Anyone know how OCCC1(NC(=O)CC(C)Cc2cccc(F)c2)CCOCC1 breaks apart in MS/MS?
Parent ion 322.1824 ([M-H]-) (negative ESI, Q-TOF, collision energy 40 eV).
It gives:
Intense, >30%:
109.046
Moderate, 5-30%:
84.046,212.129
Faint, <5%:
95.050,140.074,186.113,194.095,194.100,246.132,322.183
Ion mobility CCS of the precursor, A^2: 178.7
